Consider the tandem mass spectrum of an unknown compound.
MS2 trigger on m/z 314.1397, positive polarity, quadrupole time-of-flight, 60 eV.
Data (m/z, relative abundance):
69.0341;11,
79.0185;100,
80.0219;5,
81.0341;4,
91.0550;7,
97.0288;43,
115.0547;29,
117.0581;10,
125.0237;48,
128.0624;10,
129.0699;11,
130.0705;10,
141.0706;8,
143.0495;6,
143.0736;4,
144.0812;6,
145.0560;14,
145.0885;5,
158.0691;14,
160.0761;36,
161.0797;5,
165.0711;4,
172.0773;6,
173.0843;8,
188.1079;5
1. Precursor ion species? [M+H]+
2. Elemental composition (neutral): C18H19NO4
3. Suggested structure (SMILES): COc1ccc2c(c1)C1(CC1)CN(Cc1ccc(C(=O)O)o1)C2
